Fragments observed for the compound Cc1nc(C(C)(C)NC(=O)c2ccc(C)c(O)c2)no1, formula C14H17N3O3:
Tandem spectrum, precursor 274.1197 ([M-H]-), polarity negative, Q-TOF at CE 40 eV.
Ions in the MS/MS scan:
strong (>30%): 83.0255 [C3H3N2O-] 107.0505 [C7H7O-]
medium (5-30%): 106.0419 [C5H4N3-] 149.0606 174.0568 [C10H8NO2-] 190.0876 [C11H12NO2-]
weak (<5%): 147.0825 175.0530
Ion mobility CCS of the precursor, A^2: 174.4
